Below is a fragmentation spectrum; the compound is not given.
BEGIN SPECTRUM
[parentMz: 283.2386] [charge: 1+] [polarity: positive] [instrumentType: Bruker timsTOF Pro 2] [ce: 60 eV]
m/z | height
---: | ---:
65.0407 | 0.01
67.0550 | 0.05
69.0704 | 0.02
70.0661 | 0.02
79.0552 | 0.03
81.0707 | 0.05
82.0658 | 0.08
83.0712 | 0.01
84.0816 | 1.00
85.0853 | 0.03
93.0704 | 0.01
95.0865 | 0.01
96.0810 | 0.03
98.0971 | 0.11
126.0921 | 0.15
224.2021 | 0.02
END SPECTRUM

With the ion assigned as [M+H]+, the free molecule has mass 283.2386 - 1.0073 = 282.2313.
Note: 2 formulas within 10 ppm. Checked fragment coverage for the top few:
C16H30N2O2 +2.1 ppm, 97%
C9H27FN8O +7.6 ppm, 3%
In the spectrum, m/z 224.2021 is attributed to C14H26NO+ from C16H30N2O2, which C9H27FN8O cannot reproduce.
Scoring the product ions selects C16H30N2O2 (mass error +2.1 ppm, RDBE 3).
Fragment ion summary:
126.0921 C7H12NO+, loss of C9H19NO
98.0971 C6H12N+, loss of C10H19NO2
84.0816 C5H10N+, loss of C11H21NO2; tetrahydropyridinium (piperidine type)
82.0658 C5H8N+, loss of C11H23NO2
81.0707 C6H9+, loss of C10H22N2O2
79.0552 C6H7+, loss of C10H24N2O2
67.0550 C5H7+, loss of C11H24N2O2
Explained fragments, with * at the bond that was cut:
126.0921 *CCCC(C*)NC(C)=O
98.0971 *CN1CCCC(*)C1
84.0816 *C1CCCN(*)C1
82.0658 *C1CCCN(*)C1
Confirmed: CC(=O)NC1CCCN(CCCCC2CCOCC2)C1 (C16H30N2O2).
